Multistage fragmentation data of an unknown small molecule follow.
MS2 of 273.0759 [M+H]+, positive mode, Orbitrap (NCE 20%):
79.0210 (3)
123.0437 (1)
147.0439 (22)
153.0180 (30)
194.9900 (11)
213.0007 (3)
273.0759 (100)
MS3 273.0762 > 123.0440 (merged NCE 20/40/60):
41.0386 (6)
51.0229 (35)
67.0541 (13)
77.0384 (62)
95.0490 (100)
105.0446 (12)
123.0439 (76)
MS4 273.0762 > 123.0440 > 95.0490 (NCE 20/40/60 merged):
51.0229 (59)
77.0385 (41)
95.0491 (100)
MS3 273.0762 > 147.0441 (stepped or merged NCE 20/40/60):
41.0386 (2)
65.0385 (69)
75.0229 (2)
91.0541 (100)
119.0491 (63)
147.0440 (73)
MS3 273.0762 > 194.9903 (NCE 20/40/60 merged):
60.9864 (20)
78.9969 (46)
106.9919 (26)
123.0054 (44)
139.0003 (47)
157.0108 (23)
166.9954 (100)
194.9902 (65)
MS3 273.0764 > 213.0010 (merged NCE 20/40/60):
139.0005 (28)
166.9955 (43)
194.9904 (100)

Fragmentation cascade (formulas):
C15H13O5+ -(C6H6O3)-> C9H7O2+
Question: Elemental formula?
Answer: C15H12O5
Question: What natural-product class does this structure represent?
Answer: Shikimates and Phenylpropanoids > Flavonoids
Question: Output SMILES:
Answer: O=C(C=Cc1ccc(O)cc1)c1c(O)cc(O)cc1O
Question: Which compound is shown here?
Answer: naringenin chalcone
